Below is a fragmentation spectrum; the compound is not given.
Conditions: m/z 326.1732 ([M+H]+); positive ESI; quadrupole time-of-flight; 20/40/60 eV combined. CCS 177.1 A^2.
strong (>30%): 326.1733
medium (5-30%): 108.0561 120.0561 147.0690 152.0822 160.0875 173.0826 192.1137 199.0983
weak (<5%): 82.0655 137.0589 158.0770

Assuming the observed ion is [M+H]+, M is 326.1732 - 1.0073 = 325.1659 Da.
10 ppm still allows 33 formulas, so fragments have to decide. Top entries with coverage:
C18H22F3NO +1.8 ppm, 100%
C16H19N7O +2.5 ppm, 100%
C20H23NO3 -5.8 ppm, 97%
C15H23N3O5 +6.6 ppm, 97%
C17H24FNO4 -9.3 ppm, 97%
Coverage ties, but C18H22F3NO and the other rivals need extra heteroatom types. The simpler C16H19N7O is right (+2.5 ppm; RDBE 11).
Fragment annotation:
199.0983 C11H11N4+, loss of C5H9N3O
192.1137 C10H14N3O+, loss of C6H6N4
173.0826 C9H9N4+, loss of C7H11N3O
160.0875 C9H10N3+, loss of C7H10N4O
152.0822 C7H10N3O+, loss of C9H10N4
120.0561 C6H6N3+, loss of C10H14N4O
108.0561 C5H6N3+, loss of C11H14N4O
Bond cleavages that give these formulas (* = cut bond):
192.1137 *CC1CC(OC)CN1c1ccncn1
173.0826 *CC(*)CNc1nc(C)cc(C#N)n1
160.0875 *CC1CC(*)CN1c1ccncn1
152.0822 *C(CN(*)c1ccncn1)OC
It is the C16H19N7O compound drawn as n1ccc(N2CC(OC)CC2CNc2nc(C)cc(C#N)n2)nc1.
